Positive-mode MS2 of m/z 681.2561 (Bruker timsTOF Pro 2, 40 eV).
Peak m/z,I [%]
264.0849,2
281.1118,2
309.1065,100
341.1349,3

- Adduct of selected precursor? [2M+H]+
- Proposed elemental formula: C19H20N2O2S
- What's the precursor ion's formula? C38H41N4O4S2+
- Major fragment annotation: 309.1065 C18H17N2OS+
- Which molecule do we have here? 2-({[4-(methoxymethyl)phenyl]sulfanyl}methyl)-5-[(2-methylphenyl)methyl]-1,3,4-oxadiazole
- Can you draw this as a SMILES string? COCc1ccc(SCc2nnc(Cc3ccccc3C)o2)cc1
